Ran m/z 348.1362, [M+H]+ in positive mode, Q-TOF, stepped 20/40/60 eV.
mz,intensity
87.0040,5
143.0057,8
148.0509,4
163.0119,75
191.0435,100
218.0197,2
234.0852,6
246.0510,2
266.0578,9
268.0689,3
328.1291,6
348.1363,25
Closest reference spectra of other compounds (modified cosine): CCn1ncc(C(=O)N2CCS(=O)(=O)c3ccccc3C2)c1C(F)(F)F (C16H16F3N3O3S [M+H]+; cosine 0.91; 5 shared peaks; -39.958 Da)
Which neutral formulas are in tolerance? C17H18FN3O4 (+2.3 ppm), C15H20F3N3OS (+2.9 ppm), C9H23ClFN7O2S (-5.0 ppm); 73 CHNOPSFCl formulas within 10 ppm
Formula: C15H20F3N3OS
Precursor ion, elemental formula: C15H21F3N3OS+
Major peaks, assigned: 266.0578 C9H11F3N3OS+; 191.0435 C7H6F3N2O+; 163.0119 C5H2F3N2O+
Deduced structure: CCn1cc(C(=O)N2CCSC3CCCCC32)c(C(F)(F)F)n1
State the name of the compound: 4-[1-ethyl-3-(trifluoromethyl)-1H-pyrazole-4-carbonyl]-octahydro-2H-1,4-benzothiazine
